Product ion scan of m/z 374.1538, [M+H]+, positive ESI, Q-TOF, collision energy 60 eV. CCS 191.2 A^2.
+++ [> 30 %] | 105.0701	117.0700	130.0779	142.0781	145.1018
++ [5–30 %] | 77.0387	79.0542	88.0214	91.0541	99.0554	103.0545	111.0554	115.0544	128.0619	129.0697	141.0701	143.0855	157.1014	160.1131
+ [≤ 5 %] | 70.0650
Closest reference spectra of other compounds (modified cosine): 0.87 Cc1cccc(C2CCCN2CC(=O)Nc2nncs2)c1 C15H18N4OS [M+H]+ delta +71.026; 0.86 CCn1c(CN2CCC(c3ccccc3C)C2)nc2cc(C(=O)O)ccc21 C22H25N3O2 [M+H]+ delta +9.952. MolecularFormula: C19H23N3O3S. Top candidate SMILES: Cc1cc(NC(=O)CSCC(=O)N2CCCC2c2ccccc2C)no1. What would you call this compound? N-(5-methyl-1,2-oxazol-3-yl)-2-({2-[2-(2-methylphenyl)pyrrolidin-1-yl]-2-oxoethyl}sulfanyl)acetamide.
